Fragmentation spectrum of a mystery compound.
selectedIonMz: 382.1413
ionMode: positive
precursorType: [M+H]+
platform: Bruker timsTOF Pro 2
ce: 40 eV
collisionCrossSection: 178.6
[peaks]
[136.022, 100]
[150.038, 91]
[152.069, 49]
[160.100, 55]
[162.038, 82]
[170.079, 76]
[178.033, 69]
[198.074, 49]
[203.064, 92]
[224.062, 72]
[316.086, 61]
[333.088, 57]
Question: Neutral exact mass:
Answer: 381.1334
Question: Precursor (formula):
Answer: C15H23F3N3O3S+
Question: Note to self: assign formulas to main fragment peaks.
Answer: 333.088 C14H16F3N2O2S+, 170.079 C6H11F3NO+, 160.100 C10H12N2+, 150.038 C8H8NS+, 136.022 C7H6NS+
Question: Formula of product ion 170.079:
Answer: C6H11F3NO+
Question: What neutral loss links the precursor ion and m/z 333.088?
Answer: CH7NO
Question: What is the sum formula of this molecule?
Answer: C15H22F3N3O3S
Question: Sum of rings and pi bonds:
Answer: 5
Question: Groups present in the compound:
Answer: alcohol; tertiary amine; aniline nitrogen; sulfonamide; benzene ring; piperazine; trifluoromethyl
Question: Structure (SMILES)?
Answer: CNS(=O)(=O)c1ccccc1N1CCN(CC(O)CC(F)(F)F)CC1
